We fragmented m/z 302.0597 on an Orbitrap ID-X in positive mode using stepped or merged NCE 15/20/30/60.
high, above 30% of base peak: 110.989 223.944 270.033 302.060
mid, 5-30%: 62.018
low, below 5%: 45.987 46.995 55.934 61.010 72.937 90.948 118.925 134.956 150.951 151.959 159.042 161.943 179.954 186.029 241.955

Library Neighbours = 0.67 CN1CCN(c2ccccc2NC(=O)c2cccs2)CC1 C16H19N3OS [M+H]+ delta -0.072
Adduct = [M+H]+
Formula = C14H11N3O3S
Fragments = 270.033 C13H8N3O2S+, 186.029 C9H4N3O2+, 110.989 C5H3OS+
Name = nocodazole
Smiles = COC(=O)Nc1nc2ccc(C(=O)c3cccs3)cc2[nH]1
